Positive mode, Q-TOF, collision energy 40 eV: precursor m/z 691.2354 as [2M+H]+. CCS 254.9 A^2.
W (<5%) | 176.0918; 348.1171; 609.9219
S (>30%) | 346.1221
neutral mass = 345.1147
formula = C17H19N3O3S
